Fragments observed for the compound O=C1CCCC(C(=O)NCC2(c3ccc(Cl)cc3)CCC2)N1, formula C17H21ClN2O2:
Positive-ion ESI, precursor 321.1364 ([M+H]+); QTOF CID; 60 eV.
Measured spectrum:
strong (>30%): 125.016 [C7H6Cl+]
medium (5-30%): 70.065 [C4H8N+] 89.038 [C7H5+] 98.060 [C5H8NO+]
weak (<5%): 98.999 115.054 [C9H7+] 116.062 [C9H8+] 128.062 [C10H8+] 129.070 [C10H9+]
